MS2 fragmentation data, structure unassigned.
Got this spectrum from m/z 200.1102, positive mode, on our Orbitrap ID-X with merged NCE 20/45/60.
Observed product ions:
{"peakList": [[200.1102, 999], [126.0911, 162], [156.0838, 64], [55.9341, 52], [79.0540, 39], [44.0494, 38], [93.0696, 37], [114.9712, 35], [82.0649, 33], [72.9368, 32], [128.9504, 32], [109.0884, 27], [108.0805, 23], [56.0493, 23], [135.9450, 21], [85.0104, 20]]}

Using [M+H]+, the arithmetic 200.1102 - 1.0073 gives 199.1029 Da for M.
We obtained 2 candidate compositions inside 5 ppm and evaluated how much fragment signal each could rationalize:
C10H17NOS -0.8 ppm, 73%
C7H15F2NO3 +4.6 ppm, 6%
Fragment-based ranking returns C10H17NOS; error = -0.8 ppm, RDBE = 3.
The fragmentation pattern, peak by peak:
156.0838 C8H14NS+, loss of C2H4O
126.0911 C7H12NO+, loss of C3H6S
93.0696 C7H9+, loss of C3H9NOS
82.0649 C5H8N+, loss of C5H10OS
79.0540 C6H7+, loss of C4H11NOS
44.0494 C2H6N+, loss of C8H12OS
Which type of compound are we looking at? Organoheterocyclic compounds > Azaspirodecane derivatives
Identity: Cevimeline, C10H17NOS, structure CC1OC2(CS1)CN1CCC2CC1.
